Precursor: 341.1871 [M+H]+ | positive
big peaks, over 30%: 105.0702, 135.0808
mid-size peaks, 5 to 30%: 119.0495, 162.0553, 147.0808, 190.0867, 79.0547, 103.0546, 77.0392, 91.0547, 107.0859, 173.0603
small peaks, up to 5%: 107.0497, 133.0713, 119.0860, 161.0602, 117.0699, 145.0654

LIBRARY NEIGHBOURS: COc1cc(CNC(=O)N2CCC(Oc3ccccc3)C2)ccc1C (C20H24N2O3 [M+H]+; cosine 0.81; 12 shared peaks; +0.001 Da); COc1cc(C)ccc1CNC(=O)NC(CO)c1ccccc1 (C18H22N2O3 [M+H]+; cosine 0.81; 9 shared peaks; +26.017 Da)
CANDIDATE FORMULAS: C20H24N2O3 (+3.3 ppm), C17H28ClF3O (+5.1 ppm), C15H24F4N2O2 (+7.2 ppm), C17H25F5O (-8.0 ppm), C14H29ClN2O5 (+9.8 ppm); 41 CHNOPSFCl formulas within 10 ppm
FORMULA: C20H24N2O3
GROUPS: methoxy; urea; benzene ring; pyrrolidine
SMILES: c1cccc(OC2CCN(C(=O)NCc3ccc(C)cc3OC)C2)c1
NAME: (3R)-N-[(2-methoxy-4-methylphenyl)methyl]-3-phenoxypyrrolidine-1-carboxamide
INSTRUMENT: Bruker timsTOF Pro 2
COLLISION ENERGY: 40 eV
